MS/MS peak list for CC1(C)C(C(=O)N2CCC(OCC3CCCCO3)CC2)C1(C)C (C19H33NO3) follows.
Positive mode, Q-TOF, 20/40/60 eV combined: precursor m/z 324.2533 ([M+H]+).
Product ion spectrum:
84.081:16% "C5H10N+"; 97.102:9% "C7H13+"; 125.097:61% "C8H13O+"; 200.166:100% "C11H22NO2+"; 208.170:3% "C13H22NO+"
324.254:36% "C19H34NO3+"
